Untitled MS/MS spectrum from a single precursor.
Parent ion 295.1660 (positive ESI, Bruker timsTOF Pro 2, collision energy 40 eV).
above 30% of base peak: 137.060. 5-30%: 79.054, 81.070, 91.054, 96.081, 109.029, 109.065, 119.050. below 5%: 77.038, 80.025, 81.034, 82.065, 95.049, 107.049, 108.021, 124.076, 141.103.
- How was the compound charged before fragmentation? [M+H]+
- What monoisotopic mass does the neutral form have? 294.1580
- Loss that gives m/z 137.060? C7H14N2O2
- Molecular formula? C15H22N2O4
- Rings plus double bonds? 6
- Which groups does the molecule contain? amide; alcohol; piperidine; furan
- Propose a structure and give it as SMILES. CCCc1occc1C(=O)N1CCCC(O)(CC(N)=O)C1
